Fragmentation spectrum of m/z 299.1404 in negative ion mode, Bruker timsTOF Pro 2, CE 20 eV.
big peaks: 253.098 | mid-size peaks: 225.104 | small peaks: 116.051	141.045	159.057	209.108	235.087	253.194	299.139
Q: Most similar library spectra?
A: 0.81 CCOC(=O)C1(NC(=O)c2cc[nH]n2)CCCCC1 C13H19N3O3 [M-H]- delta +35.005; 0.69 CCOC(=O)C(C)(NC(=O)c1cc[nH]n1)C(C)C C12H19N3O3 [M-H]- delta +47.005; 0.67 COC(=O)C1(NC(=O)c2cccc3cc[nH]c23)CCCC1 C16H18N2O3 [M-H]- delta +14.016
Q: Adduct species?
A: [M-H]-
Q: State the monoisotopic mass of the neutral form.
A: 300.1474
Q: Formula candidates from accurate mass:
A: C17H20N2O3 (+0.9 ppm), C14H27ClF2S (-4.4 ppm), C11H25ClN2O5 (+8.3 ppm); 33 CHNOPSFCl formulas within 10 ppm
Q: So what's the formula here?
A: C17H20N2O3
Q: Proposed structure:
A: c1cccc2cc(C(=O)NC3(C(=O)OCC)CCCC3)[nH]c12
